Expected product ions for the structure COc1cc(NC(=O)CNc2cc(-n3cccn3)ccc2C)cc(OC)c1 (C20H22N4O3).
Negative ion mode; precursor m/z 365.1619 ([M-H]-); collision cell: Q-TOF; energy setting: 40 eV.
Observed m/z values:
(94.030,7);(122.025,7);(137.048,100);(149.011,9);(152.072,82) "C8H10NO2-";(157.077,12) "C10H9N2-";(159.092,4) "C10H11N2-";(164.035,19) "C8H6NO3-";(182.071,7) "C11H8N3-";(184.089,4) "C11H10N3-"
Ion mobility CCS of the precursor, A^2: 200.4
